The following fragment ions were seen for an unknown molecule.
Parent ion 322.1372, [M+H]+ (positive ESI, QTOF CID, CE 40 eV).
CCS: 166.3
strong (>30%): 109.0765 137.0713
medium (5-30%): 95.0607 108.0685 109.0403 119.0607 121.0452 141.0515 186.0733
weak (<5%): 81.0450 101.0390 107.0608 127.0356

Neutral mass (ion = [M+H]+): 322.1372 - 1.0073 = 321.1299 Da.
Taking C16H17F2N3O2 from the 40 candidates at 10 ppm (+3.2 ppm error, RDBE 9).
Main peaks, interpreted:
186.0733 C9H10F2NO+, loss of C7H8N2O
141.0515 C8H7F2+, loss of C8H11N3O2
137.0713 C7H9N2O+, loss of C9H9F2NO
119.0607 C7H7N2+, loss of C9H11F2NO2
109.0765 C6H9N2+, loss of C10H9F2NO2
108.0685 C6H8N2+, loss of C10H10F2NO2
95.0607 C5H7N2+, loss of C11H11F2NO2
Taken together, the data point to c1c[nH]c(C2(NC(=O)CCc3cc(F)ccc3F)CCOC2)n1 (C16H17F2N3O2).
